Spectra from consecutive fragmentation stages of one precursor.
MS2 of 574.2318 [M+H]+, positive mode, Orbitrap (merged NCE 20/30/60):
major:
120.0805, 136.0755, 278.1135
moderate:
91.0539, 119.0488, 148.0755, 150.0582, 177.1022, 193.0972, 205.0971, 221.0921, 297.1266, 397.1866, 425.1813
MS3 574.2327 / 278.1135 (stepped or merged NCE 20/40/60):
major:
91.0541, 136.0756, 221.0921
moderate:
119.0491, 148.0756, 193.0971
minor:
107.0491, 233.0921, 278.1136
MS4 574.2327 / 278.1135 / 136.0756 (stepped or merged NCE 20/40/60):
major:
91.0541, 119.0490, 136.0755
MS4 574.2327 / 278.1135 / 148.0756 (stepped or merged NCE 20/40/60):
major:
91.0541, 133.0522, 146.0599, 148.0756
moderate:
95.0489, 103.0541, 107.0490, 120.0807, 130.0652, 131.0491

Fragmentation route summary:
C27H36N5O7S+, minus C14H20N2O3S gives C13H16N3O4+, minus C5H6N2O3 gives C8H10NO+
C27H36N5O7S+, minus C14H20N2O3S gives C13H16N3O4+, minus C4H6N2O3 gives C9H10NO+
FORMULA	C27H35N5O7S
CLASS	Amino acids, peptides, and analogues
NP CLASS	Amino acids and Peptides > Small peptides > Tripeptides
SMILES	CSCCC(NC(=O)C(Cc1ccccc1)NC(=O)CNC(=O)CNC(=O)C(N)Cc1ccc(O)cc1)C(=O)O
NAME	MET-enkephalin
REPORTED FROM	Mytilus edulis
